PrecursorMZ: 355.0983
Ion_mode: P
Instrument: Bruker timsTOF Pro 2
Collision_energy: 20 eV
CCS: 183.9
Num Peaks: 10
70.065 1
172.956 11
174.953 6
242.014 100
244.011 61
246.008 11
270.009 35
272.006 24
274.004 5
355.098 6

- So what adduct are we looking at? [M+H]+
- Chemical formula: C17H20Cl2N2O2
- What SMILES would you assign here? O=C(NC1CCCC1)C1CCCN1C(=O)c1cc(Cl)ccc1Cl
